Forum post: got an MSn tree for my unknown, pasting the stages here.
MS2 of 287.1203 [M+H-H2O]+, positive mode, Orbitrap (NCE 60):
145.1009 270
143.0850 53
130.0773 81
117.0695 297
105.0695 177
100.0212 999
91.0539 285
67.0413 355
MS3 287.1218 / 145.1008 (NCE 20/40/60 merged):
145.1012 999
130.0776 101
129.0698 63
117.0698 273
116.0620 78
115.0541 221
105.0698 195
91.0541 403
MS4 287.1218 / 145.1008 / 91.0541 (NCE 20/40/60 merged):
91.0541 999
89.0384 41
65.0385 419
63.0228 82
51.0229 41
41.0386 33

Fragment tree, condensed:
C16H19N2OS+, minus C5H6N2OS gives C11H13+, minus C4H6 gives C7H7+
formula	C16H20N2O2S
smiles	CC(O)(CCc1ccccc1)CNC(=O)Nc1cccs1
